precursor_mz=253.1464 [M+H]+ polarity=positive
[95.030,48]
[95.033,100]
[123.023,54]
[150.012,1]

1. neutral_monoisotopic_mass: 252.1386
2. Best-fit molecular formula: C12H17FN4O
3. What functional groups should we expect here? amide; guanidine; benzene ring; aryl fluoride
4. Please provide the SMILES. CCNC(N)=NCCNC(=O)c1ccc(F)cc1
5. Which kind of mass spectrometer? Bruker timsTOF Pro 2
6. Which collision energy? 60 eV
7. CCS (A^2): 160.8
